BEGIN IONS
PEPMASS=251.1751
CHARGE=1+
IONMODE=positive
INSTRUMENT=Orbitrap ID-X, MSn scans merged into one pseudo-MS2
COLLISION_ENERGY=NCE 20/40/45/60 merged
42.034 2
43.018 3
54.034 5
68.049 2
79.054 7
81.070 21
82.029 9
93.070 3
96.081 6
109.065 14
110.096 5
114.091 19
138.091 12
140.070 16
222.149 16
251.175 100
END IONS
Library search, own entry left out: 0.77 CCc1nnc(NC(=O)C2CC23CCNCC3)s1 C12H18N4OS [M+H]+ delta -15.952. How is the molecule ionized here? [M+H]+. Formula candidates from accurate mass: C14H22N2O2 (-1.2 ppm), C9H23ClN6 (+2.2 ppm), C7H19FN8O (+4.9 ppm); 4 CHNOPSFCl formulas within 5 ppm. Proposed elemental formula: C14H22N2O2. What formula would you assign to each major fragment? 222.149 C13H20NO2+, 140.070 C7H10NO2+, 114.091 C6H12NO+, 109.065 C7H9O+, 81.070 C6H9+. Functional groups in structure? amide, secondary amine, piperidine, morpholine. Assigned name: 3-{6-azaspiro[2.5]octane-1-carbonyl}-8-oxa-3-azabicyclo[3.2.1]octane. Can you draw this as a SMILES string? O=C(C1CC12CCNCC2)N1CC2CCC(C1)O2.
